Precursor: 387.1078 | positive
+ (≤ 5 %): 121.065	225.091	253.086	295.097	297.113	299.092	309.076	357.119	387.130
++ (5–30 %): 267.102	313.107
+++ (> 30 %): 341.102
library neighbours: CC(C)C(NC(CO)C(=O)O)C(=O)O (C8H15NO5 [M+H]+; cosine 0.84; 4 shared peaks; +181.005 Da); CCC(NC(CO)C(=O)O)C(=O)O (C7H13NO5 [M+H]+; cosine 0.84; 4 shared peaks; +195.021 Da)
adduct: [M+H]+
candidate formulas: C13H23F5O3S2 (-0.9 ppm), C20H18O8 (+0.9 ppm), C21H17ClF2N2O (+2.0 ppm), C20H17F2N2O2P (+2.5 ppm); 86 CHNOPSFCl formulas within 5 ppm
formula: C20H18O8
neutral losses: CH2O2 (formic acid (or H2O + CO)) to 341.102
rdbe: 12
class: Benzene and substituted derivatives / Biphenyls and derivatives
smiles: COc1cc(-c2ccc(O)cc2)c(OC)c(O)c1C1=CC(=O)OC1CC(=O)O
name: Terphenolide
instrument: Orbitrap ID-X
collision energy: NCE 20%
